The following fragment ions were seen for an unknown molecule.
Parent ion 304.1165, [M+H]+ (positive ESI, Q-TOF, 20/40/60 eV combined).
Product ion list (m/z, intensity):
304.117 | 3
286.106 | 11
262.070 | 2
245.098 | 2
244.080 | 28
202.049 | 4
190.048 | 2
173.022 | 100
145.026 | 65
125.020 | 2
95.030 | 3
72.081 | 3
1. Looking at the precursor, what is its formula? C14H17F3NO3+
2. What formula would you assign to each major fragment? 244.080 C11H12F2NO3+; 173.022 C10H5O3+; 145.026 C7H4F3+
3. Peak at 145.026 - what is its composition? C7H4F3+
4. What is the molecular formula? C14H16F3NO3
5. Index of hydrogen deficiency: 6
6. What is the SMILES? O=C(c1ccc(C(F)(F)F)cc1)N(CCC(=O)O)C(C)C
